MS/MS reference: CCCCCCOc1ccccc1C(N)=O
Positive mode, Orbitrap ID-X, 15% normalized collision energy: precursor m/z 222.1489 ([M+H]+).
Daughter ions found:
[138.0550, 100%],[205.1228, 57%],[222.1496, 18%],[119.0491, 10%],[121.0284, 9%],[43.0542, 5%],[85.1010, 5%],[57.0698, 5%],[107.0491, 5%],[69.0697, 4%],[41.0386, 3%],[187.1121, 3%],[135.0441, 2%]
